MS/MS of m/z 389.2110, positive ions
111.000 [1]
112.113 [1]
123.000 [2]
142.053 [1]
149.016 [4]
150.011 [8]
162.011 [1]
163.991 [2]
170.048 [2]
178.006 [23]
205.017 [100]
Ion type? [M+H]+
What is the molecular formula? C21H29ClN4O
Which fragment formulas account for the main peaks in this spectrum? 205.017 C10H6ClN2O+
SMILES: CC(C)(C)n1cc(C(=O)NCCC2CCCNC2)c(-c2ccccc2Cl)n1
So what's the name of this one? 1-tert-butyl-3-(2-chlorophenyl)-N-[2-(piperidin-3-yl)ethyl]-1H-pyrazole-4-carboxamide
Instrument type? Bruker timsTOF Pro 2
Which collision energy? 60 eV
Collision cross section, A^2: 199.3
